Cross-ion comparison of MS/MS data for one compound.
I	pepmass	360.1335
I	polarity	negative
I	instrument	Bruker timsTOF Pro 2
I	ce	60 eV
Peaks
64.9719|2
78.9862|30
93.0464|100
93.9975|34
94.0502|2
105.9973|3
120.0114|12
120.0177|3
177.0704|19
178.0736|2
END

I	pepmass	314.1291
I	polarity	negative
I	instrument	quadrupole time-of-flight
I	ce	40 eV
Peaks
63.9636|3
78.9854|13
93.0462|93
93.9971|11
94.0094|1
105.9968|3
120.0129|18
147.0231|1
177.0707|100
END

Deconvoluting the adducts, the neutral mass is 315.1353 from 360.1335 as [M+HCOO]-, 315.1364 from 314.1291 as [M-H]-.
Candidate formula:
C12H21N5O3S
Main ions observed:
from the [M-H]- precursor, 177.0707 C6H13N2O2S-; 120.0129 C3H6NO2S-; 93.9971 CH4NO2S-; 93.0462 C5H5N2-; 78.9854 CH3O2S-
What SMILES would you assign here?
CC(NC(=O)N1CCCN(S(C)(=O)=O)CC1)c1cn[nH]c1
Putative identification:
4-methanesulfonyl-N-[1-(1H-pyrazol-4-yl)ethyl]-1,4-diazepane-1-carboxamide
